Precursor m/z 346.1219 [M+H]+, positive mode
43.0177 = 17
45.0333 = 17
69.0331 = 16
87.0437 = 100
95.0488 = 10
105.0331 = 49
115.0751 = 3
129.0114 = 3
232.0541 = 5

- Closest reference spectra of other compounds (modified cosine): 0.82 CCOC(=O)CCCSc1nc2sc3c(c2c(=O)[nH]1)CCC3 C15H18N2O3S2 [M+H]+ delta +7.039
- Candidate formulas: C17H19N3O3S (-0.3 ppm), C11H20N7O2PS (+2.7 ppm), C14H20FN3O4S (-3.6 ppm), C14H26ClF2NS2 (-4.9 ppm); 37 CHNOPSFCl formulas within 5 ppm
- What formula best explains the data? C17H19N3O3S
- Formula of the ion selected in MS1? C17H20N3O3S+
- Which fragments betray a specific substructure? 105.0331 = benzoyl
- Can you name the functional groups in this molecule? ester; amide; thioether; benzene ring
- Write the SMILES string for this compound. CCOC(=O)CCCSc1ccc(NC(=O)c2ccccc2)nn1
- Instrument: Orbitrap ID-X
- Collision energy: NCE 60%
